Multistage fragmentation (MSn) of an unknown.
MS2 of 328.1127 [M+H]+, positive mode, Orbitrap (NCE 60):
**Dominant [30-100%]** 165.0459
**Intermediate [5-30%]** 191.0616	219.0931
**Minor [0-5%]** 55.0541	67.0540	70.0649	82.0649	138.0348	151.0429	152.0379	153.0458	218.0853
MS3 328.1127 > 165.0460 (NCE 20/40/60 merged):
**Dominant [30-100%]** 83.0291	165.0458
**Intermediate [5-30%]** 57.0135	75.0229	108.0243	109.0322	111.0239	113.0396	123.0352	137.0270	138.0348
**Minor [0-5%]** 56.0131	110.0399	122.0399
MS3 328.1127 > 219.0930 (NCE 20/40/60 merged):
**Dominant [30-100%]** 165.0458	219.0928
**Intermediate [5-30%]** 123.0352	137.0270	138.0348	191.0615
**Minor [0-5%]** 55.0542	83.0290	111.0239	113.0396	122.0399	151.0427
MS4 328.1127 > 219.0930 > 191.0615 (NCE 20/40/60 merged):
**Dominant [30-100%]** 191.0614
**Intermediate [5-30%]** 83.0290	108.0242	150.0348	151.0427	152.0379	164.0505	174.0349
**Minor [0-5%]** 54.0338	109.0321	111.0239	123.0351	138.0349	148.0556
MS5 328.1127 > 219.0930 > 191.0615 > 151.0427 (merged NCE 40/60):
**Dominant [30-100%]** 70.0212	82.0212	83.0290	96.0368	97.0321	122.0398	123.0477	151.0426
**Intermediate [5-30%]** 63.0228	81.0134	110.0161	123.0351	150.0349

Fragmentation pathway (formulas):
C14H19FN3O3S+ -(C6H13NO2S)-> C8H6FN2O+
C14H19FN3O3S+ -(C2H7NO2S)-> C12H12FN2O+ -(C2H4)-> C10H8FN2O+ -(C2H2N)-> C8H6FNO+
Q: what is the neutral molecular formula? C14H18FN3O3S. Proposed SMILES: C1CN(c2nc3ccc(F)cc3o2)CCC1N(C)S(C)(=O)=O.
